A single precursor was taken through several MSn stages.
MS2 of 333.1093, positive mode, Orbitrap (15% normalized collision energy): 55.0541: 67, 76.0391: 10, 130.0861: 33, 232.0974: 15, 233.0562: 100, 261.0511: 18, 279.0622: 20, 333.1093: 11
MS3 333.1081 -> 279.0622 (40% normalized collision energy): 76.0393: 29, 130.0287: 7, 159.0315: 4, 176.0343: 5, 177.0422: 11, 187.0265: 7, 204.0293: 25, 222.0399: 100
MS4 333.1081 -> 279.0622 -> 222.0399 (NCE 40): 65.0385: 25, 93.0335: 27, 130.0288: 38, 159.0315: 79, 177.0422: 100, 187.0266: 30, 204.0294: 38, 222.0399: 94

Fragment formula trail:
C16H17N2O6+ -(C4H6)-> C12H11N2O6+ -(C2H3NO)-> C10H8NO5+
{"adduct": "[M+H]+", "formula": "C16H16N2O6", "class": "Organic acids and derivatives > Carboxylic acids and derivatives > Amino acids, peptides, and analogues", "smiles": "O=C(O)CNC(=O)c1c(O)c2ccccc2n(OCC2CC2)c1=O", "name": "Desidustat"}
